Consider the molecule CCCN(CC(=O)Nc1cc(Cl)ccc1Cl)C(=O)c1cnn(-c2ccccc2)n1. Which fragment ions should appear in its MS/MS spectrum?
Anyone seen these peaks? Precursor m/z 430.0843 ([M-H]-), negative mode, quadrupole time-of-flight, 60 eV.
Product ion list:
abundant [over 30%]	92.051 [C6H6N-] / 117.046 / 159.973 [C6H4Cl2N-]
less abundant [5 to 30%]	107.012 / 123.995 [C6H3ClN-] / 144.056 [C8H6N3-]
